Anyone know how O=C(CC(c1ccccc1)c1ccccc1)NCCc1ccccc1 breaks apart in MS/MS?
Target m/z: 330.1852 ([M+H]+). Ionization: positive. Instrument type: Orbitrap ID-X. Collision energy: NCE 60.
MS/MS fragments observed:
strong (>30%): 105.0695 [C8H9+] 167.0853 [C13H11+]
medium (5-30%): 152.0617 165.0697 [C13H9+] 166.0775 [C13H10+]
weak (<5%): 79.0539 [C6H7+] 103.0539 [C8H7+] 130.0648 [C9H8N+] 148.0754 [C9H10NO+]
